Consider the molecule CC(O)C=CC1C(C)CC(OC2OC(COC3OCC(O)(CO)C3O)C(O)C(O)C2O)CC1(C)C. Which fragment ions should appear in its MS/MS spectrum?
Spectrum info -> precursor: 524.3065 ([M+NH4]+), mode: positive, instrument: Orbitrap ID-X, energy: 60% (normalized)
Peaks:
ProductMz, I
69.0332, 100
121.1010, 78
85.0281, 77
97.0281, 67
107.0853, 50
87.0438, 50
95.0853, 46
57.0333, 36
115.0389, 23
93.0696, 22
69.0696, 20
137.1325, 19
83.0853, 16
81.0696, 14
109.1009, 14
135.1167, 14
177.1634, 11
55.0542, 9
59.0491, 8
